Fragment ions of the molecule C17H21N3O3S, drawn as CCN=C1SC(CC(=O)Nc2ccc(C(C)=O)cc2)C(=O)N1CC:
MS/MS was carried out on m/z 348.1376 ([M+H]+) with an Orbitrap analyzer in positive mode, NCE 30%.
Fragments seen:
strong (>30%): 133.0793 185.0378 185.0743 213.0692 348.1372
medium (5-30%): 46.0652 99.0916 121.0647 126.0549 216.0651
weak (<5%): 136.0757 157.0431
